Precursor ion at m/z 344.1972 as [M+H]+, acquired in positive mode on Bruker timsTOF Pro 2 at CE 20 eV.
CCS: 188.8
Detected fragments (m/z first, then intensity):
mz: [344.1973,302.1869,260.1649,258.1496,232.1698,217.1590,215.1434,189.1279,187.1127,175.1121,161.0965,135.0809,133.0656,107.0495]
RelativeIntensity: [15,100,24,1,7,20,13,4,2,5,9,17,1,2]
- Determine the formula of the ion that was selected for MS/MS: C19H26N3O3+
- Give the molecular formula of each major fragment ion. 302.1869 C17H24N3O2+, 260.1649 C16H22NO2+, 217.1590 C15H21O+
- What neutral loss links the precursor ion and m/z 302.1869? C2H2O
- Structurally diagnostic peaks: 107.0495 = hydroxybenzyl
- Proposed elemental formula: C19H25N3O3
- Molecular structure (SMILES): CCOc1ccc(CCC2CCN(C(=O)c3noc(C)n3)CC2)cc1
